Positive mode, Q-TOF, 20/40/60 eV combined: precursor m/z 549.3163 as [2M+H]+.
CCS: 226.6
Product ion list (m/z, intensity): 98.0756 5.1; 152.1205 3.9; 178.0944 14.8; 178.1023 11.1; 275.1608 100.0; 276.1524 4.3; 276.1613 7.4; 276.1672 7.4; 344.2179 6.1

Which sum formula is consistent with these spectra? C13H18N6O
Formula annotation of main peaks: 275.1608 C13H19N6O+
Suggested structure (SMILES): Cn1ccc(NC(=O)NCC2CCn3ccnc3C2)n1
Compound: 1-({5H,6H,7H,8H-imidazo[1,2-a]pyridin-7-yl}methyl)-3-(1-methyl-1H-pyrazol-3-yl)urea
